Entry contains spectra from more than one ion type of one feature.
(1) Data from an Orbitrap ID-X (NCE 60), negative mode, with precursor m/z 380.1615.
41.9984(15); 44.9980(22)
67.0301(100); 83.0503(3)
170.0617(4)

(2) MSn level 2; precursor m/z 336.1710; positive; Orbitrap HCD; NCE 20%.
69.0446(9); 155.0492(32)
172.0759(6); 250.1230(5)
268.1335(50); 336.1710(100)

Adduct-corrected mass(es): 335.1633 from 380.1615 as [M+HCOO]-, 335.1637 from 336.1710 as [M+H]+.
formula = C20H21N3O2
fragments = from the [M+H]+ precursor, 268.1335 C17H18NO2+, 250.1230 C17H16NO+, 172.0759 C11H10NO+, 155.0492 C11H7O+, 69.0446 C3H5N2+
smiles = O=C(NC1CC(Cn2ccnc2)CC1O)c1ccc2ccccc2c1
